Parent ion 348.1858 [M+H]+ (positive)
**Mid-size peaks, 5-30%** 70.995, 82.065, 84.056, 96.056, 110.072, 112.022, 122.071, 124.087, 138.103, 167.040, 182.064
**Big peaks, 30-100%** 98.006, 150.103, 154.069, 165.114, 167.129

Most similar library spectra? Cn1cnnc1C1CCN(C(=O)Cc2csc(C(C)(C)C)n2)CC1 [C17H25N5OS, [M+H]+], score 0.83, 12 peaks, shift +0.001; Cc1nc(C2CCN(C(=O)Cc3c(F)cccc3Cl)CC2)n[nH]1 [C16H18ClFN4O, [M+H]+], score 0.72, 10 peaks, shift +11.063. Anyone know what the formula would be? C17H25N5OS. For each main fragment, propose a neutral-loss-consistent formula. 167.129 C8H15N4+; 165.114 C8H13N4+; 154.069 C8H12NS+; 150.103 C8H12N3+; 98.006 C4H4NS+. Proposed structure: c1(C(C)(C)C)nc(CC(=O)N2CCC(c3n[nH]c(C)n3)CC2)cs1. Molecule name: 2-(2-tert-butyl-1,3-thiazol-4-yl)-1-[4-(5-methyl-1H-1,2,4-triazol-3-yl)piperidin-1-yl]ethan-1-one. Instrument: Bruker timsTOF Pro 2. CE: 60 eV. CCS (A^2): 191.5.
